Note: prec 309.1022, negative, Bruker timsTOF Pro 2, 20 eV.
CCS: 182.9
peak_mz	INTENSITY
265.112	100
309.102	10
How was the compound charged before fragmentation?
[M-H]-
What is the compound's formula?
C15H19ClN2O3
Precursor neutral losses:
CO2 (carbon dioxide) to 265.112
Inferred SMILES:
CC(=O)NC1CCCN(Cc2ccc(C(=O)O)c(Cl)c2)C1
